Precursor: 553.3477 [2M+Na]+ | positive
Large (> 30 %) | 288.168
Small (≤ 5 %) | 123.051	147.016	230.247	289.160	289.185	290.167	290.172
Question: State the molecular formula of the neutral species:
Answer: C14H23N3O2
Question: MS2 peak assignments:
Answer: 288.168 C14H23N3NaO2+
Question: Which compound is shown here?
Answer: 1-[2-(3-methylcyclohexyl)ethyl]-3-[(1,2-oxazol-3-yl)methyl]urea
Question: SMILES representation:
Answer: CC1CCCC(CCNC(=O)NCc2ccon2)C1
Question: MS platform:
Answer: Bruker timsTOF Pro 2
Question: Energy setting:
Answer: 60 eV
Question: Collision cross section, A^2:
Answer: 242.8
